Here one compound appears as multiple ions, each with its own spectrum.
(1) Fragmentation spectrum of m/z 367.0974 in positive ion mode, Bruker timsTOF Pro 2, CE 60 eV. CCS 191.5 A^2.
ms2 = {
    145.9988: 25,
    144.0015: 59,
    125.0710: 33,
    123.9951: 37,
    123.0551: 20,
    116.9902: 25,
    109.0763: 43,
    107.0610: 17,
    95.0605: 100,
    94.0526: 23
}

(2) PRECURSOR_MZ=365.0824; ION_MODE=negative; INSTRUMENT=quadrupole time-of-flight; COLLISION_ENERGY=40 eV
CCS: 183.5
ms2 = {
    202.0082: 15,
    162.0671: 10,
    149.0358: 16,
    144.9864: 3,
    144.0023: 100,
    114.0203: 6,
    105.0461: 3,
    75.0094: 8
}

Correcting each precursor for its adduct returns 366.0901 from 367.0974 as [M+H]+; 366.0897 from 365.0824 as [M-H]-.
- What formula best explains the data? C16H16ClFN4O3
- What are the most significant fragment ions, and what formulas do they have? from the [M+H]+ precursor, 144.0015 C6H4ClFN+; 125.0710 C6H9N2O+; 123.9951 C6H3ClN+; 109.0763 C6H9N2+; 95.0605 C5H7N2+
- Deduced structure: CN1C(=O)COC(C(=O)Nc2cccc(F)c2Cl)C1c1cnn(C)c1
